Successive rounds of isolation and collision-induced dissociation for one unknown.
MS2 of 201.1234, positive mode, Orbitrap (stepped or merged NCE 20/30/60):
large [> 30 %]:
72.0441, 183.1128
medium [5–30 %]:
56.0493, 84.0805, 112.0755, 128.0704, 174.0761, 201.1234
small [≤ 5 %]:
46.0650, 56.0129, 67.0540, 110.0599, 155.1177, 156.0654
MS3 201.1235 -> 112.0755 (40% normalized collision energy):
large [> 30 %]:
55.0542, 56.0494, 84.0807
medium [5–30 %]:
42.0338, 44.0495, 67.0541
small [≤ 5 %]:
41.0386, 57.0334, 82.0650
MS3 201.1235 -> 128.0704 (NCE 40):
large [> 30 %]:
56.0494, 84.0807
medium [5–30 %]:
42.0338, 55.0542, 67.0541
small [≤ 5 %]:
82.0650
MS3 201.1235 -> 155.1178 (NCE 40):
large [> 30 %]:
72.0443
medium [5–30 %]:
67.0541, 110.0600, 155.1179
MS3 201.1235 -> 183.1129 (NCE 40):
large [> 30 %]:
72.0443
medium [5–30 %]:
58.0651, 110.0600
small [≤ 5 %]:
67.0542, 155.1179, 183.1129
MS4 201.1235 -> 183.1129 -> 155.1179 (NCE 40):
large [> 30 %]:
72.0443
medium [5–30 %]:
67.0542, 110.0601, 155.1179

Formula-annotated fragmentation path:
C9H17N2O3+ -(C3H7NO2)-> C6H10NO+
C9H17N2O3+ -(C3H7NO)-> C6H10NO2+
C9H17N2O3+ -(CH2O2)-> C8H15N2O+
C9H17N2O3+ -(H2O)-> C9H15N2O2+ -(CO)-> C8H15N2O+
1. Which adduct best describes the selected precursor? [M+H]+
2. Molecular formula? C9H16N2O3
3. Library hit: 1-(dimethylcarbamoyl)piperidine-3-carboxylic acid
4. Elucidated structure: CN(C)C(=O)N1CCCC(C(=O)O)C1
